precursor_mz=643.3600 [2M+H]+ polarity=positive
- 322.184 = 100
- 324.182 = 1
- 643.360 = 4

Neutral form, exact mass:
321.1763
Give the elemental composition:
C18H27NO2S
Instrument:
Bruker timsTOF Pro 2
CE:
20 eV
Collision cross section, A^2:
258.2
